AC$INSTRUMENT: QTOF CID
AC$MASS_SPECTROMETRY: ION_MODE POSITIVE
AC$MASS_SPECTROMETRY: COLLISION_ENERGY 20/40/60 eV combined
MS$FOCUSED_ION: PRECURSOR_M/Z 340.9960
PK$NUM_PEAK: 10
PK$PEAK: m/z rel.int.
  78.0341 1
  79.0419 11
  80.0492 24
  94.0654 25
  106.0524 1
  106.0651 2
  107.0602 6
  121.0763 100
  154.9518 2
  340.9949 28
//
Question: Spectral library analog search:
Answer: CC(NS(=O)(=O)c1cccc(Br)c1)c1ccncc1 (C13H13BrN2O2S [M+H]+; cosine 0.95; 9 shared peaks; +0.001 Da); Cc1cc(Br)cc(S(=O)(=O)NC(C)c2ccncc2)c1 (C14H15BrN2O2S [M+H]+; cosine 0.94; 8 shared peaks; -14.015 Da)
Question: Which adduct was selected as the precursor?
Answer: [M+H]+
Question: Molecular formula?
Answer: C13H13BrN2O2S
Question: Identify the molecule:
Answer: 2-bromo-N-[1-(pyridin-4-yl)ethyl]benzene-1-sulfonamide
Question: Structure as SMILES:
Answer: CC(NS(=O)(=O)c1ccccc1Br)c1ccncc1
